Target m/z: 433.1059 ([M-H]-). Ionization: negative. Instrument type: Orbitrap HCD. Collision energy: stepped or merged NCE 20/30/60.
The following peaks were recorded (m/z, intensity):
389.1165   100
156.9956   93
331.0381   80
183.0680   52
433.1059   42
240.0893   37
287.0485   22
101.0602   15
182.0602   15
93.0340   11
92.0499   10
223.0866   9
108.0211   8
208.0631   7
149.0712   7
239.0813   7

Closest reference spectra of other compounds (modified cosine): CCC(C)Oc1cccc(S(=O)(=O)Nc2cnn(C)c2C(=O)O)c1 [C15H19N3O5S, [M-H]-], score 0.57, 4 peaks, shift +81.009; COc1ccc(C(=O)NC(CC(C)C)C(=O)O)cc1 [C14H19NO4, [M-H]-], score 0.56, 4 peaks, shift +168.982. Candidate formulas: C18H15N10O2P (+3.4 ppm), C20H22N2O7S (-3.7 ppm), C12H24ClFN6O6S (-4.3 ppm); 139 CHNOPSFCl formulas within 5 ppm. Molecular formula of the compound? C20H22N2O7S. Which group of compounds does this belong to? Benzenoids > Benzene and substituted derivatives > Benzoic acids and derivatives. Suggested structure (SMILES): CC(C)(C)C(=O)Oc1ccc(S(=O)(=O)Nc2ccccc2C(=O)NCC(=O)O)cc1. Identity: Sivelestat.
